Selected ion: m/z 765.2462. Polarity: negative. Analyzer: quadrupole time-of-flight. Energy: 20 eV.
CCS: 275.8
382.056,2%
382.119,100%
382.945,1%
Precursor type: [2M-H]-. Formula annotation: C20H18FN3O4.
